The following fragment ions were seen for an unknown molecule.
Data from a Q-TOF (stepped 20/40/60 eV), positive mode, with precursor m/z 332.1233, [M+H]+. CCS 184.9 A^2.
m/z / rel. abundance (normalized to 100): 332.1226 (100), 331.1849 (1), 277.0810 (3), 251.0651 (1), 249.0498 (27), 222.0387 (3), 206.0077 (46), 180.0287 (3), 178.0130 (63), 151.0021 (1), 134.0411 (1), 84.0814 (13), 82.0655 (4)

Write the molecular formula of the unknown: C17H18FN3OS
Deduced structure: O=C(c1cnc(-c2ccccc2F)s1)N1CCN2CCC1CC2
